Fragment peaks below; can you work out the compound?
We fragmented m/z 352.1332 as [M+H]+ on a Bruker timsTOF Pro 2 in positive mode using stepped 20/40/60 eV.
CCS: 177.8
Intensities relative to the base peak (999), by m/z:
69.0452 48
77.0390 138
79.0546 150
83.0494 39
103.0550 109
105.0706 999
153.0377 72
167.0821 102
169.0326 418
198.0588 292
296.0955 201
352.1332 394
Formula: C16H21N3O4S
Smiles: Cc1noc(C2OCCC2CNS(=O)(=O)c2ccc(C)c(C)c2)n1
